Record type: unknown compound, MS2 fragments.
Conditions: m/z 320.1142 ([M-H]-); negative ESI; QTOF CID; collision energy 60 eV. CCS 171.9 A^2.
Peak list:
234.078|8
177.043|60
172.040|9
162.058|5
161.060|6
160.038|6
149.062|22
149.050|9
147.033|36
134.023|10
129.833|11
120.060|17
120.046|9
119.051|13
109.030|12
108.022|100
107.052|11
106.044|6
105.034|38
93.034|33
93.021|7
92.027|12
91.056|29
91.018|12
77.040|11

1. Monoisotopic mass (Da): 321.1212
2. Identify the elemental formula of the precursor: C16H18NO6-
3. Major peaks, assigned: 177.043 C9H7NO3-; 108.022 C6H4O2-; 105.034 C7H5O-
4. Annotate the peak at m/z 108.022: C6H4O2-
5. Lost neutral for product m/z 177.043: C7H11O3
6. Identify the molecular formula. C16H19NO6
7. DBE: 8
8. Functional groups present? carboxylic acid; amide; benzene ring; morpholine
9. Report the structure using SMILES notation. O=C(O)CC1COCCN1C(=O)c1ccc2c(c1)OCCCO2
10. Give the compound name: 2-[4-(3,4-dihydro-2H-1,5-benzodioxepine-7-carbonyl)morpholin-3-yl]acetic acid
